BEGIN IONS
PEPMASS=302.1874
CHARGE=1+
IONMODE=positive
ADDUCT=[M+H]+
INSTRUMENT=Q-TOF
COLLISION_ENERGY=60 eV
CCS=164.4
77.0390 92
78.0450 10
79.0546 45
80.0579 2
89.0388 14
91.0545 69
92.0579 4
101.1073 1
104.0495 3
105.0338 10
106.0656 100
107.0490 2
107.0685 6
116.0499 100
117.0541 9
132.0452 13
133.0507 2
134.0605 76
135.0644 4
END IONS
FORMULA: C17H23N3O2
SMILES: CNc1ccccc1C(=O)N1CCCN(C(=O)C2CC2)CC1
